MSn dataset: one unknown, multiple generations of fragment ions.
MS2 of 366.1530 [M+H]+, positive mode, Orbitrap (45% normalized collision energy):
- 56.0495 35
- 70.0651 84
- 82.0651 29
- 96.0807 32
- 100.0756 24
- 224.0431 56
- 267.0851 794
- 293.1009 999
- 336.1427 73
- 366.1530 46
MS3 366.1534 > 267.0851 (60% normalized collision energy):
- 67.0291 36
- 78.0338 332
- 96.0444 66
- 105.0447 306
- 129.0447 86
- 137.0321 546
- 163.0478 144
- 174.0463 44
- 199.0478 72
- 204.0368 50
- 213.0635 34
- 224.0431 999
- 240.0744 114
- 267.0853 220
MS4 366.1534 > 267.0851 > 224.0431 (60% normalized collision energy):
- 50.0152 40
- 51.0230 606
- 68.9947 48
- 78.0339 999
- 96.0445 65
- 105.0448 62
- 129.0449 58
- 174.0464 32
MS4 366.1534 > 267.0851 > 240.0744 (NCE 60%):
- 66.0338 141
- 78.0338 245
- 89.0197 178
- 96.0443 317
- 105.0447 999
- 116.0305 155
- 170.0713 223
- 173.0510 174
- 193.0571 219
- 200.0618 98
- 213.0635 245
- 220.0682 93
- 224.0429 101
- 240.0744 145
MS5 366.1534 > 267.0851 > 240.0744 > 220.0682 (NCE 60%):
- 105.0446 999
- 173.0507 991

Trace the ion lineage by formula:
C17H19F3N5O+ -(C5H9NO)-> C12H10F3N4+ -(C2H5N)-> C10H5F3N3+
C17H19F3N5O+ -(C5H9NO)-> C12H10F3N4+ -(CHN)-> C11H9F3N3+ -(FH)-> C11H8F2N3+
1. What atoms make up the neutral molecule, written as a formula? C17H18F3N5O
2. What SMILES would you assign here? FC(F)(F)c1cc(N2CCN(C3COC3)CC2)nc(-c2cccnc2)n1
